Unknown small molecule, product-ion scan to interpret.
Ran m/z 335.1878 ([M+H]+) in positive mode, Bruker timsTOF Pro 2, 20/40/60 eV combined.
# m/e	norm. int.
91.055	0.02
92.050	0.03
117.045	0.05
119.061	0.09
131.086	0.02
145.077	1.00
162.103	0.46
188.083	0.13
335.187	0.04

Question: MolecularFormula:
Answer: C20H22N4O
Question: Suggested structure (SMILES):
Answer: Cc1cccc2nc(CNC(=O)NC3CCc4ccccc4C3)cn12
Question: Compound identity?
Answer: 3-({5-methylimidazo[1,2-a]pyridin-2-yl}methyl)-1-(1,2,3,4-tetrahydronaphthalen-2-yl)urea
